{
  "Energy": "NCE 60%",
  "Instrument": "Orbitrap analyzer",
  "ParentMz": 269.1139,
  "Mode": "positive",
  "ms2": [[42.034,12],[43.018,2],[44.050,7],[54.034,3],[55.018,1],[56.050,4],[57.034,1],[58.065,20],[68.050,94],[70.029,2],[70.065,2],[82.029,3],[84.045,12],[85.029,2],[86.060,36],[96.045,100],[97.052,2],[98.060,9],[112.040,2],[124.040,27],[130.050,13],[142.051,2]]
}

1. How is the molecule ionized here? [M+H]+
2. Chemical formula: C12H16N2O5
3. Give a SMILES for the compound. Cc1nc(C)c(C(=O)N2CCOCC2CC(=O)O)o1
